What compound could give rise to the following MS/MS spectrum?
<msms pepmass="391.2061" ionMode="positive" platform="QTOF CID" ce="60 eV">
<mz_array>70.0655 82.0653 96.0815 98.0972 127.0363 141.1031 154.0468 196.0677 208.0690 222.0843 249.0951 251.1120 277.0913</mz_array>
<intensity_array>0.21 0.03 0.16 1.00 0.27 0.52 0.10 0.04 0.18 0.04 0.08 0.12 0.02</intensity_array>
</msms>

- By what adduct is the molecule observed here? [M+H]+
- what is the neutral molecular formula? C19H24F2N6O
- Annotation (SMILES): CN1CCCC1CNC(=O)N1CCn2c(Cc3cccc(F)c3F)nnc2C1
